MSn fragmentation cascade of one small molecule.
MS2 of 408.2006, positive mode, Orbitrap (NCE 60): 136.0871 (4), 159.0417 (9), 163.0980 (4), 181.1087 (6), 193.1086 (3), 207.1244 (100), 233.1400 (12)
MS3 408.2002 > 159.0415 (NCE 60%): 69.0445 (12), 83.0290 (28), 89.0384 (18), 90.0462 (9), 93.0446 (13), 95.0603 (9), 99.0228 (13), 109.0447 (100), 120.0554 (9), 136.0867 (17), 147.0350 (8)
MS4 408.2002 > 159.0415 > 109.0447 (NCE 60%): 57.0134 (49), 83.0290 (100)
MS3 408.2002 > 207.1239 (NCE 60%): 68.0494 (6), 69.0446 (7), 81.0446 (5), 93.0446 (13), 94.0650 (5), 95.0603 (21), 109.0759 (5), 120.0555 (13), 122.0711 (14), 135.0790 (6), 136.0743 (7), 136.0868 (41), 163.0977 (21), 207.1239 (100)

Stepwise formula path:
C20H25F3N5O+ -(C12H19N5O)-> C8H6F3+ -(CF2)-> C7H6F+
C20H25F3N5O+ -(C10H10F3N)-> C10H15N4O+
Anyone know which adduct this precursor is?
[M+H]+
Predicted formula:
C20H24F3N5O
Structural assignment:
FC(F)(F)c1cccc(CN2CCN(c3nccc(N4CCOCC4)n3)CC2)c1
